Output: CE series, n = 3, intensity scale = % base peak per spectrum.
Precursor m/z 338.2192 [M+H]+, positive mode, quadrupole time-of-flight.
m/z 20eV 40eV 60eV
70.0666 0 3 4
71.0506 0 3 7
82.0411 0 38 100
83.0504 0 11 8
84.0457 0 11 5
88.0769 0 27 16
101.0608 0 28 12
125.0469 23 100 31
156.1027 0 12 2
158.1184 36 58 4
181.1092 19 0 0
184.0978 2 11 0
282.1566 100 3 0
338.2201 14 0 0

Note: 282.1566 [C12H20N5O3+] is the top peak at low CE, replaced by 82.0411 [C3H4N3+] once the energy is high.
Question: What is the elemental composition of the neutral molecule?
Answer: C16H27N5O3
Question: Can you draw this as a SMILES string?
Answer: CC1CN(C(=O)NCc2ncnn2C(C)(C)C)CC2(CCOC2)O1
